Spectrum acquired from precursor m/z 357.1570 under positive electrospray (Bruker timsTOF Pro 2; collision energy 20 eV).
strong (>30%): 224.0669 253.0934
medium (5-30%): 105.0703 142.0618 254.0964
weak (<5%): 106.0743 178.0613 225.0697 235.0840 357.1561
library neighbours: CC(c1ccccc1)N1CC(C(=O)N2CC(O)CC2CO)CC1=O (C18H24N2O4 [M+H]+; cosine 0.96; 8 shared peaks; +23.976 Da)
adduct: [M+K]+
candidate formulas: C16H28F2N2S (-0.9 ppm), C18H26N2O3 (-1.6 ppm), C11H26N8OS (-3.7 ppm), C19H24F2N2 (+9.7 ppm); 17 CHNOPSFCl formulas within 10 ppm
formula: C18H26N2O3
rdbe: 7
groups: amide, alcohol, benzene ring
smiles: CC(NC(=O)c1ccccc1)C(=O)NCC1(O)CCCCCC1
